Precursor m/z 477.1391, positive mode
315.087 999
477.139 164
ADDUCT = [M+H]+
CANDIDATE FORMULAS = C23H24O11 (-0.1 ppm), C22H26Cl2N6S (+0.3 ppm), C23H21ClN8S (+4.2 ppm); 198 CHNOPSFCl formulas within 5 ppm
FORMULA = C23H24O11
FRAGMENTS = 315.087 C17H15O6+
CLASS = Phenylpropanoids and polyketides > Flavonoids > Flavonoid glycosides
NP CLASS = Shikimates and Phenylpropanoids / Flavonoids
SMILES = COc1cc2oc(-c3ccc(OC4OC(CO)C(O)C(O)C4O)cc3)cc(=O)c2c(O)c1OC
NAME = Cirsimarin
MAIN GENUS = Cirsium
INSTRUMENT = Orbitrap ID-X
COLLISION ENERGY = NCE 20%
